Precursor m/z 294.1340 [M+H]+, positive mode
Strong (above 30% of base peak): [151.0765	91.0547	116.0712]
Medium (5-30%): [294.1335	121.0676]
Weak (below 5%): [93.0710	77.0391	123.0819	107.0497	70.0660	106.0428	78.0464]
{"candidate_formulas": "C15H19NO5 (+1.4 ppm), C13H21F2NO2S (+2.1 ppm), C13H24FNOS2 (-5.5 ppm), C6H18F3N7OS (+7.4 ppm); 22 CHNOPSFCl formulas within 10 ppm", "formula": "C15H19NO5", "fragments": "151.0765 C9H11O2+; 121.0676 C8H9O+; 116.0712 C5H10NO2+; 93.0710 C7H9+; 91.0547 C7H7+", "groups": "carboxylic acid, amide, methoxy, benzene ring, pyrrolidine", "smiles": "COc1cccc(OC)c1CC(=O)N1CCCC1C(=O)O", "instrument": "Bruker timsTOF Pro 2", "collision_energy": "stepped 20/40/60 eV", "ccs": "162.7"}
